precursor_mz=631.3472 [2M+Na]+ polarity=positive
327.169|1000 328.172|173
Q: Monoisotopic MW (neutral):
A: 304.1787
Q: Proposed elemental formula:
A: C17H24N2O3
Q: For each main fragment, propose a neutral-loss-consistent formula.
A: 327.169 C17H24N2NaO3+
Q: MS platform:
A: Bruker timsTOF Pro 2
Q: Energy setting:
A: 40 eV
Q: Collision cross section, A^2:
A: 247.5
